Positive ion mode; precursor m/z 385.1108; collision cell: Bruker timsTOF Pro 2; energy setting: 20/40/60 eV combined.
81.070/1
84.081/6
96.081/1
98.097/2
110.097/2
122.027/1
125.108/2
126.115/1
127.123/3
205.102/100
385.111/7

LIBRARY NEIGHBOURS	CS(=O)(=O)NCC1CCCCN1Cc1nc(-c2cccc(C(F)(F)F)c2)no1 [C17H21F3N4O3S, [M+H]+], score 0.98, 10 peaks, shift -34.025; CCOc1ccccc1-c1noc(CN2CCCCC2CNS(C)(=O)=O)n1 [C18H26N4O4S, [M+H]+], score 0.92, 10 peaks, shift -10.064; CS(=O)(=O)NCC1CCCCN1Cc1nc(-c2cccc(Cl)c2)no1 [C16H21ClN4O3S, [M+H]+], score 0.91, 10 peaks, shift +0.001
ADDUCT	[M+H]+
FORMULA	C16H21ClN4O3S
SMILES	CS(=O)(=O)NCC1CCCCN1Cc1nc(-c2ccc(Cl)cc2)no1
NAME	N-[(1-{[3-(4-chlorophenyl)-1,2,4-oxadiazol-5-yl]methyl}piperidin-2-yl)methyl]methanesulfonamide
